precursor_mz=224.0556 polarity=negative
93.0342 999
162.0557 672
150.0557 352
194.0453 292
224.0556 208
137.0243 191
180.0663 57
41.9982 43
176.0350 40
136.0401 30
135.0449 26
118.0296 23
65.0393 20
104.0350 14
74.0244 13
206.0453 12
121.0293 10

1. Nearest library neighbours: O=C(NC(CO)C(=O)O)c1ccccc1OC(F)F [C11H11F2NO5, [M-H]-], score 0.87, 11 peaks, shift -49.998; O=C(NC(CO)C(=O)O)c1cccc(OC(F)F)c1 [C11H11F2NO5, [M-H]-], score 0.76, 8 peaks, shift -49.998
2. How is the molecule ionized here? [M-H]-
3. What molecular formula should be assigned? C10H11NO5
4. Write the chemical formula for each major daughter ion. 194.0453 C9H8NO4-, 180.0663 C9H10NO3-, 162.0557 C9H8NO2-, 150.0557 C8H8NO2-, 93.0342 C6H5O-
5. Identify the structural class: Benzoic acids and derivatives
6. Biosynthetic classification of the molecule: Amino acids and Peptides > Small peptides > Dipeptides
7. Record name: Madurastatin B2
8. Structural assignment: C(=O)(O)C(CO)NC(=O)c1ccccc1O
9. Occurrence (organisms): Actinomadura madurae
10. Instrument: Orbitrap ID-X
11. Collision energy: NCE 20/30/60 merged
